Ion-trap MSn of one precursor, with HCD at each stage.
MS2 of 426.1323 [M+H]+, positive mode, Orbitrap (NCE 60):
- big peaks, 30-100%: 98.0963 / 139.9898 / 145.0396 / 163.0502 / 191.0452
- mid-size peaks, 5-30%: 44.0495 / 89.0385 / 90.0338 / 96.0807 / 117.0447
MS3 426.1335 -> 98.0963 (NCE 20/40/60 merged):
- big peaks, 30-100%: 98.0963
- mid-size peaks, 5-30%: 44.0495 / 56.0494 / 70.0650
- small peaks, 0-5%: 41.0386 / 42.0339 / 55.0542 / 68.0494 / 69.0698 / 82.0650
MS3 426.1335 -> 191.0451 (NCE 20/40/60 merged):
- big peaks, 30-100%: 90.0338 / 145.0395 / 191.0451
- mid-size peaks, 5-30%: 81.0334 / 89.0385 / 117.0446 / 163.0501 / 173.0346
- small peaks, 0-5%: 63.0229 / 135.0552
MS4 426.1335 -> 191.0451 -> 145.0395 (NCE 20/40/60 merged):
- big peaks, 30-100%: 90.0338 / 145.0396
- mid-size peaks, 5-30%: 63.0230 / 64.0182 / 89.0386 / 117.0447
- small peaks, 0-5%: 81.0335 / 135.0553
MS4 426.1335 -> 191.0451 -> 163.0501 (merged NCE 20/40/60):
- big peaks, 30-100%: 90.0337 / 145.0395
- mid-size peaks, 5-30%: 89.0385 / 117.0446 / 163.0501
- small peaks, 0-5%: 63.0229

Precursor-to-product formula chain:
C21H21ClN5O3+ -(C15H9ClN4O3)-> C6H12N+
1. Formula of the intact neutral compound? C21H20ClN5O3
2. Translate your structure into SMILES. O=c1c(C(=O)N2CCCC(CNC(=O)c3ccncc3Cl)C2)n[nH]c2ccccc12
